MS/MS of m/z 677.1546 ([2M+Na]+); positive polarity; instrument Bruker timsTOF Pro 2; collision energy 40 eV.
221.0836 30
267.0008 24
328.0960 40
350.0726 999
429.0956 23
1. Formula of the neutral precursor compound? C17H11F2N3O2
2. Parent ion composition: C34H22F4N6NaO4+
